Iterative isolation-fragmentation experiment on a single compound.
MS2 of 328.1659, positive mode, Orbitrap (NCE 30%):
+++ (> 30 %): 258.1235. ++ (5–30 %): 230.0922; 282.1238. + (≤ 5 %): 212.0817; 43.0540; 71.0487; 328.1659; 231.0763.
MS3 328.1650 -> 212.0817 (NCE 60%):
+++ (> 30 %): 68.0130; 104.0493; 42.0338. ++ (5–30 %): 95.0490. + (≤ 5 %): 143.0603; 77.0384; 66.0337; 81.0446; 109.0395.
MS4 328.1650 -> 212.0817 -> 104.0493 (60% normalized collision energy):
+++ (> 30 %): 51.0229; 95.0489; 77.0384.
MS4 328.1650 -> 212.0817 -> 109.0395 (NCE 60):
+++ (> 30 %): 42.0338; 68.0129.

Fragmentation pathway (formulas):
C18H22N3O3+ -(C6H12O2)-> C12H10N3O+
{"adduct": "[M+H]+", "formula": "C18H21N3O3", "name": "ethyl 4-(isobutyrylamino)-6-methyl-2-phenyl-5-pyrimidinecarboxylate", "smiles": "CCOC(=O)c1c(C)nc(-c2ccccc2)nc1NC(=O)C(C)C"}
